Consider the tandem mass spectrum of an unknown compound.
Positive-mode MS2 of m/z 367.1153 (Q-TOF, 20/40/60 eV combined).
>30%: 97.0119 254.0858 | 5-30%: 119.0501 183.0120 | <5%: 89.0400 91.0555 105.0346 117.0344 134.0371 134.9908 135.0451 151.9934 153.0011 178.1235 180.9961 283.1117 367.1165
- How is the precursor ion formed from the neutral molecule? [M+H]+
- what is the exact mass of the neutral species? 366.1072
- Precursor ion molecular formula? C17H23N2O3S2+
- For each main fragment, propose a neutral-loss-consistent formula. 254.0858 C12H16NO3S+, 183.0120 C8H7O3S+, 119.0501 C8H7O+, 97.0119 C5H5S+, 91.0555 C7H7+
- What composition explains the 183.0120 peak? C8H7O3S+
- Which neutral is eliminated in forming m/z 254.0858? C5H7NS
- Formula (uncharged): C17H22N2O3S2
- Unsaturation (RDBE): 8
- Functional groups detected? amide; sulfonamide; benzene ring; thiophene
- Elucidated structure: CCN(CC)S(=O)(=O)c1cc(C(=O)NCc2cccs2)ccc1C
